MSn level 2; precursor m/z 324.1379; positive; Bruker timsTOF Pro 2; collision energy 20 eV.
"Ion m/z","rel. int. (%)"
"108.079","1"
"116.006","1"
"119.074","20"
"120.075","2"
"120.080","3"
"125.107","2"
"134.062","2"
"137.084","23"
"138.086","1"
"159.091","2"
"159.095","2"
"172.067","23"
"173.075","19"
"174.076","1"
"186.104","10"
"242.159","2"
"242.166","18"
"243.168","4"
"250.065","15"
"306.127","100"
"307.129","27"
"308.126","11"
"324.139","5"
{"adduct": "[M+H]+", "candidate_formulas": "C15H21N3O3S (+0.8 ppm), C17H22ClNO3 (+5.6 ppm), C14H24Cl2FN3 (-7.8 ppm), C12H25N3O3S2 (-9.6 ppm); 42 CHNOPSFCl formulas within 10 ppm", "formula": "C15H21N3O3S", "precursor_ion": "C15H22N3O3S+", "fragments": "306.127 C15H20N3O2S+; 250.065 C11H12N3O2S+; 137.084 C8H11NO+; 119.074 C8H9N+", "neutral_losses": "H2O (water) to 306.127", "rdbe": "7", "groups": "alcohol, aniline nitrogen, sulfonamide, benzene ring, imidazole", "smiles": "c1(S(=O)(=O)Nc2cc(CO)ccc2C)cn(C(C)CC)cn1"}
